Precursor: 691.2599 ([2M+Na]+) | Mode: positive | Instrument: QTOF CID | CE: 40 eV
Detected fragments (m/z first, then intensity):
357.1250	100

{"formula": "C17H22N2O3S"}
